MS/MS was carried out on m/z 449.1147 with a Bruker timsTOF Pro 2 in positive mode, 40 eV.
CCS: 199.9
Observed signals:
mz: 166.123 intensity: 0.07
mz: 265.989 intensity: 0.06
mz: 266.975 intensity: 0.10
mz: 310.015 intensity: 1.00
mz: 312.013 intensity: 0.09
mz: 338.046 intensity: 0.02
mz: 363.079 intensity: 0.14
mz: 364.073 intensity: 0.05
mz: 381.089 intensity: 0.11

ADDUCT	[M+H]+
FRAGMENTS	381.089 C17H19Cl2N4O2+, 363.079 C17H17Cl2N4O+, 310.015 C13H10Cl2N3O2+
FORMULA	C21H22Cl2N4O3
RDBE	12
GROUPS	amide, benzene ring, piperazine, aryl chloride
SMILES	Clc1cccc(Oc2ccc(C(=O)N3CCN(C(=O)C4CC4)CC3(C)C)nn2)c1Cl
